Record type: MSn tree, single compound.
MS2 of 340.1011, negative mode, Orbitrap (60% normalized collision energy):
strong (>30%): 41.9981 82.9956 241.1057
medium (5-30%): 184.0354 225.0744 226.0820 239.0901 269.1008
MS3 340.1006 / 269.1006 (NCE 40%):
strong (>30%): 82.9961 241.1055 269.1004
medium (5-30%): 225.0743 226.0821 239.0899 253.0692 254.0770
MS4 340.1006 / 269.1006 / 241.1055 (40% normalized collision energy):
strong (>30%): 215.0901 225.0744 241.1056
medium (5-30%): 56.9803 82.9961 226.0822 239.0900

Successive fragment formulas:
C19H18NO3S-, minus C2HNO2 gives C17H17OS-, minus CO gives C16H17S-
Q: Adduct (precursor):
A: [M-H]-
Q: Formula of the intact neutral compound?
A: C19H19NO3S
Q: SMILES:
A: CC(C)(C)c1ccc(C2NC(=O)C(O)=C2C(=O)c2cccs2)cc1
Q: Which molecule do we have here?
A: 5-(4-tert-butylphenyl)-3-hydroxy-4-(2-thienylcarbonyl)-1,5-dihydro-2H-pyrrol-2-one
